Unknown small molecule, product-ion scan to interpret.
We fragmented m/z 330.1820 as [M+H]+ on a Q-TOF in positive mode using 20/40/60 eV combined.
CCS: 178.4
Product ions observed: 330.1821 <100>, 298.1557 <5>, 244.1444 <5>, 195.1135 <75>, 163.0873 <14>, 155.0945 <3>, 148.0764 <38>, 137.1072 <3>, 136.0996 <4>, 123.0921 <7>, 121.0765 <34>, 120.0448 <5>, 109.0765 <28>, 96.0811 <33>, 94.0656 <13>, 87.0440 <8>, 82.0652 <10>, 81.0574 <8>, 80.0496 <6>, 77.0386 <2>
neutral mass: 329.1739
fragments: 195.1135 C10H15N2O2+, 163.0873 C9H11N2O+, 148.0764 C9H10NO+, 121.0765 C7H9N2+, 109.0765 C6H9N2+
formula: C18H23N3O3
groups: ester, methoxy, aniline nitrogen, benzene ring, pyrazole
smiles: COC(=O)CCn1nc(C)c(CN2CCOc3ccccc32)c1C
